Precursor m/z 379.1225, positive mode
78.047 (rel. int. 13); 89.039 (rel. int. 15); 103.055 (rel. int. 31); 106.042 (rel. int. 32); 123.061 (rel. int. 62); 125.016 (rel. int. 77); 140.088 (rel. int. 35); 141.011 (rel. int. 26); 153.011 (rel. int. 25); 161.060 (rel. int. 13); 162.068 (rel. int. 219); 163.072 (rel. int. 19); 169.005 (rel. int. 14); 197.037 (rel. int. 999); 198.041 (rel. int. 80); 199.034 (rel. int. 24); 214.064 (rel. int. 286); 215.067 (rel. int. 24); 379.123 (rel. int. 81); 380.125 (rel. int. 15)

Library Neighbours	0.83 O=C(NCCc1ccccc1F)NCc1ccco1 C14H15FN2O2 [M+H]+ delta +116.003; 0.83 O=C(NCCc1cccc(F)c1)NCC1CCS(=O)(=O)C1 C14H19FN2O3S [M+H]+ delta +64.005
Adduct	[M+H]+
Candidate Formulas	C19H20ClFN2O3 (+1.5 ppm), C19H22O6S (+4.0 ppm), C12H14F4N8O2 (-6.2 ppm); 143 CHNOPSFCl formulas within 10 ppm
Formula	C19H20ClFN2O3
Precursor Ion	C19H21ClFN2O3+
Fragments	140.088 C8H11FN+, 125.016 C7H6Cl+, 123.061 C8H8F+, 103.055 C8H7+
Diagnostic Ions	125.016 = chlorobenzyl
Rdbe	10
Groups	urea; benzene ring; aryl fluoride; aryl chloride
Smiles	O=C(NCCc1ccc(F)cc1)NCCc1cc(Cl)c2c(c1)OCCO2
Instrument	Bruker timsTOF Pro 2
Collision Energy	20/40/60 eV combined
Ccs	181.0
